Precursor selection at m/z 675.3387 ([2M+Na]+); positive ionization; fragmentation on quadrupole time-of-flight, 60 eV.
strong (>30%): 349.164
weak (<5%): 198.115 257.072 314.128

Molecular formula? C18H22N4O2
